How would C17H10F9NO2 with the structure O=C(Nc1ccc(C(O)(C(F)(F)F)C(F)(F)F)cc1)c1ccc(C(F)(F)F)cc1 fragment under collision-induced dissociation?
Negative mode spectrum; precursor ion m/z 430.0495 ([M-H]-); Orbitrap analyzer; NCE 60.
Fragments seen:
<mz_array>41.9980 68.9953 122.0242 145.0266 164.0147 189.0161 214.0114 241.0078 263.0544 310.0480 320.0307 360.0450</mz_array>
<intensity_array>5 23 4 87 5 13 41 4 5 7 5 100</intensity_array>
<ann>"CNO-" "CF3-" "" "C7H4F3-" "" "" "" "" "" "" "" ""</ann>
